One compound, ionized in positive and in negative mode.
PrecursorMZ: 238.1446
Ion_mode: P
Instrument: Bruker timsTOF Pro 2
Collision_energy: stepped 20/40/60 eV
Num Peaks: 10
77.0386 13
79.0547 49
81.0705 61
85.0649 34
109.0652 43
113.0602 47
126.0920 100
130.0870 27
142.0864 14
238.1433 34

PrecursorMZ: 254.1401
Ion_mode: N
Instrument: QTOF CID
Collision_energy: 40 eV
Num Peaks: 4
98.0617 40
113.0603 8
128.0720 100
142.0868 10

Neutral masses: 255.1479 from 238.1446 as [M+H-H2O]+; 255.1474 from 254.1401 as [M-H]-.
Question: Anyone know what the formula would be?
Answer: C13H21NO4
Question: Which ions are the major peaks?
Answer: from the [M+H-H2O]+ precursor, 126.0920 C7H12NO+; 113.0602 C6H9O2+; 109.0652 C7H9O+; 81.0705 C6H9+; 79.0547 C6H7+
Question: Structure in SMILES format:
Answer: O=C(O)C(CNC(=O)C1CCCOC1)CC1CC1
